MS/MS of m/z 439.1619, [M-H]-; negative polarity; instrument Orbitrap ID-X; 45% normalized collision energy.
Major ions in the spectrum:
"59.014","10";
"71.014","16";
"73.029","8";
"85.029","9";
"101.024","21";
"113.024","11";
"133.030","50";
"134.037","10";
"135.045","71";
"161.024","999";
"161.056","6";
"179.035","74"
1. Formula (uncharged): C21H28O10
2. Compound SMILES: c1(C=CC(=O)OC2C(OC3CCCCC3O)OC(CO)C(O)C2O)ccc(O)c(O)c1
3. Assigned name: Grandidentoside
